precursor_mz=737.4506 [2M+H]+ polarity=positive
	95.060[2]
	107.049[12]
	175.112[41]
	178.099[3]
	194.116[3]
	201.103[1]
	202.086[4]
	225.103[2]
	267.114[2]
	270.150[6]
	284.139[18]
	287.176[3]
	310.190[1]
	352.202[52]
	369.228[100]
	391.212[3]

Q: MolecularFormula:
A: C21H28N4O2
Q: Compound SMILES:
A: Cn1cc(C2NC(=O)CCC2NCc2cccc(OC3CCCC3)c2)cn1
Q: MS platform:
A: Bruker timsTOF Pro 2
Q: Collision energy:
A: stepped 20/40/60 eV
Q: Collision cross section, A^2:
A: 274.3
